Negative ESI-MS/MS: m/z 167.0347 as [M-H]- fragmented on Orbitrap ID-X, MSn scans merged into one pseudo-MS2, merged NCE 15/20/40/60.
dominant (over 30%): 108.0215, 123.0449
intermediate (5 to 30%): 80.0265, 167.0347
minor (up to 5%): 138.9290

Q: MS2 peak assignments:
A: 123.0449 C7H7O2-; 108.0215 C6H4O2-; 80.0265 C5H4O-
Q: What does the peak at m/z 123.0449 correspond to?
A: C7H7O2-
Q: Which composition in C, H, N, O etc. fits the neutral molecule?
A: C8H8O4
Q: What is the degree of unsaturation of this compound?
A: 5
Q: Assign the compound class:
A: Benzoic acids and derivatives
Q: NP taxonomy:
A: Shikimates and Phenylpropanoids / Phenolic acids (C6-C1)
Q: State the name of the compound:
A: 2-Hydroxy-6-methoxybenzoic acid
Q: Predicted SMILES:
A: COc1cccc(O)c1C(=O)O
